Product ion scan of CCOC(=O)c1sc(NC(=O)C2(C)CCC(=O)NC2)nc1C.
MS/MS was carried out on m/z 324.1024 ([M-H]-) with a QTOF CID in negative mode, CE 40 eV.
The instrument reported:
strong (>30%): 138.997 180.078 185.039 324.104
medium (5-30%): 111.002 126.056 184.032 252.082 253.067 296.071
weak (<5%): 84.045 97.971 144.012 181.043
